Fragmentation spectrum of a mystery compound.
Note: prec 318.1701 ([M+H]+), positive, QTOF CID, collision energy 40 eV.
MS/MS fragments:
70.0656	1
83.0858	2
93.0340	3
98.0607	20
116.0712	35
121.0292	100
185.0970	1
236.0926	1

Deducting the [M+H]+ adduct from the precursor gives 318.1701 - 1.0073 = 317.1628 Da.
Of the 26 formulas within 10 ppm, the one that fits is C18H23NO4 (+0.4 ppm, RDBE 8).
With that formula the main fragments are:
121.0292 C7H5O2+, loss of C11H19NO2
116.0712 C5H10NO2+, loss of C13H14O2
98.0607 C5H8NO+, loss of C13H16O3
Portions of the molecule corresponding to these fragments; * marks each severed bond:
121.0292 *Oc1ccccc1C(*)=O
116.0712 *N1CCC(C(=O)O)C1
We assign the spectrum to 1-[2-(cyclohexyloxy)benzoyl]pyrrolidine-3-carboxylic acid, formula C18H23NO4, SMILES O=C(O)C1CCN(C(=O)c2ccccc2OC2CCCCC2)C1.
